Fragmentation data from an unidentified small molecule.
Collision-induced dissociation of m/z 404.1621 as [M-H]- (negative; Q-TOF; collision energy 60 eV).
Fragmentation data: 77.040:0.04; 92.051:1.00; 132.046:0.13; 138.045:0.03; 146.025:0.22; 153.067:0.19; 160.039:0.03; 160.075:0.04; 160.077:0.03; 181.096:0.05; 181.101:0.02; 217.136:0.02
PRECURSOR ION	C23H22N3O4-
FORMULA	C23H23N3O4
RDBE	14
SMILES	CC(C)(C(=O)Nc1ccccc1)N(C(=O)CN1C(=O)c2ccccc2C1=O)C1CC1
